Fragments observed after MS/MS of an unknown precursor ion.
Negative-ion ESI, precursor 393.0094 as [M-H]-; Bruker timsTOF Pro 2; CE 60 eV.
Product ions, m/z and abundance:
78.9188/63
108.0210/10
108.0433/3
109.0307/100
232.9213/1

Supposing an [M-H]- ion, M works out to 393.0094 + 1.0073 = 394.0167 Da.
The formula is C16H15BrN2O5 (+0.6 ppm, RDBE 10).
Reading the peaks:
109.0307 C6H5O2-, loss of C10H9BrN2O3
108.0210 C6H4O2-, loss of C10H10BrN2O3
78.9188 Br-, loss of C16H14N2O5; bromide
Observed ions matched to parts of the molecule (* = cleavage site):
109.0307 *Oc1ccccc1O*
108.0210 *Oc1ccccc1O*
Identified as O=C(CNC(=O)c1ccc(Br)o1)NCC1COc2ccccc2O1 (molecular formula C16H15BrN2O5).
